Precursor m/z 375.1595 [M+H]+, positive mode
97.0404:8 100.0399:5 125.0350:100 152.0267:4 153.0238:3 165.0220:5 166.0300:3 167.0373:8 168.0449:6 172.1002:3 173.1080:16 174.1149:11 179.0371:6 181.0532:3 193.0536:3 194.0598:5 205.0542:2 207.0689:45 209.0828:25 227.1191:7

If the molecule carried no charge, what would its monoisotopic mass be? 374.1510. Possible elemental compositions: C16H24ClFN4O3 (+0.3 ppm), C17H28ClN2O3P (-1.0 ppm), C19H23ClN4O2 (+3.4 ppm), C15H29Cl2FN2O3 (-4.6 ppm); 100 CHNOPSFCl formulas within 10 ppm. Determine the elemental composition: C19H23ClN4O2. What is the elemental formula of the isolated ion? C19H24ClN4O2+. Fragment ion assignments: 207.0689 C11H12ClN2+, 174.1149 C11H14N2+, 173.1080 C11H13N2+, 167.0373 C8H8ClN2+, 125.0350 C5H5N2O2+. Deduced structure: CC(C)c1noc(CCC(=O)N2CCN(C3CC3)c3ccc(Cl)cc32)n1. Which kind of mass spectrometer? Bruker timsTOF Pro 2. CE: 40 eV. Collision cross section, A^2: 194.8.
